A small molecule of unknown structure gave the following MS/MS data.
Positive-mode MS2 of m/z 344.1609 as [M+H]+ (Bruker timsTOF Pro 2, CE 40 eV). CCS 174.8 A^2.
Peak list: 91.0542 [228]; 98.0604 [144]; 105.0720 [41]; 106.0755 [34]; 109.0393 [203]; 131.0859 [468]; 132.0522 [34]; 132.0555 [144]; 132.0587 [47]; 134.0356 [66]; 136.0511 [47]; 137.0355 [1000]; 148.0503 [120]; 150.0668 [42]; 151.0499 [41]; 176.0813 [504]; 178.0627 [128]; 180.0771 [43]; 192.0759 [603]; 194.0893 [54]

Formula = C18H21N3O4
Smiles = Cn1ncc(C(=O)O)c1C(=O)N1CCOC(CCc2ccccc2)C1
